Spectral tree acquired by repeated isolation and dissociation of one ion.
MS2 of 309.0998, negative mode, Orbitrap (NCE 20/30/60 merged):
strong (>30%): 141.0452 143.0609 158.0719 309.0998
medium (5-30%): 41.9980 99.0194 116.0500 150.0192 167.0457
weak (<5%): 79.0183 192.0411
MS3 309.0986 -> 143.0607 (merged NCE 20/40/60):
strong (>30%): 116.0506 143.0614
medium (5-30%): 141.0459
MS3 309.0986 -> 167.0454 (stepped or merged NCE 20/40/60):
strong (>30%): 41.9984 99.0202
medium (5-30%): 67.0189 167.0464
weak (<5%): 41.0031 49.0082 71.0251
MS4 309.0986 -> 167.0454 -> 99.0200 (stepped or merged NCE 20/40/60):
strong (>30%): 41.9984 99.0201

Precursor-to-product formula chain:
C16H13N4O3- -(C7H6N2O3)-> C9H7N2-
C16H13N4O3- -(C9H6N2)-> C7H7N2O3- -(C4H4O)-> C3H3N2O2-
1. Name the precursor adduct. [M-H]-
2. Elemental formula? C16H14N4O3
3. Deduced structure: O=C(CNC(=O)c1ccco1)NN=Cc1c[nH]c2ccccc12
